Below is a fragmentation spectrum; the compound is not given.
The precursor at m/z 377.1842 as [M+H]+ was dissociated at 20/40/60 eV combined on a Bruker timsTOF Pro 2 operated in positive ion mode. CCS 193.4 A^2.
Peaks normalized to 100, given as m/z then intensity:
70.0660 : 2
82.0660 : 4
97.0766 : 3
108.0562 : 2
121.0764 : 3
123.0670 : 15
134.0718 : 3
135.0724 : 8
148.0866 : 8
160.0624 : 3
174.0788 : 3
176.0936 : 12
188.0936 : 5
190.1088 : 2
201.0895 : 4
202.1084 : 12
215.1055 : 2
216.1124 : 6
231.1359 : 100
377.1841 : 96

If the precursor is [M+H]+, then M = 377.1842 - 1.0073 = 376.1769 Da.
Got 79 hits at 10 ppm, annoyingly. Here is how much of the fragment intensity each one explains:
C16H21FN8O2 -0.6 ppm, 96%
C17H25N6O2P -2.0 ppm, 96%
C19H20N8O +2.4 ppm, 96%
Rather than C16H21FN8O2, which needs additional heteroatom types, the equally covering C19H20N8O is selected (+2.4 ppm, RDBE 14).
Explained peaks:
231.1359 C11H15N6+, loss of C8H6N2O
216.1124 C12H14N3O+, loss of C7H7N5
202.1084 C10H12N5+, loss of C9H9N3O
176.0936 C8H10N5+, loss of C11H11N3O
148.0866 C8H10N3+, loss of C11H11N5O
Fragment-to-structure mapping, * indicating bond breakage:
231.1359 *CN1CCN(c2cncc3nc(C)nn23)CC1
202.1084 *CCN(CC*)c1cncc2nc(C)nn12
This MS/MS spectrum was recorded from Cc1nc2cncc(N3CCN(Cc4nc5ccccc5c(=O)[nH]4)CC3)n2n1, which has the formula C19H20N8O.
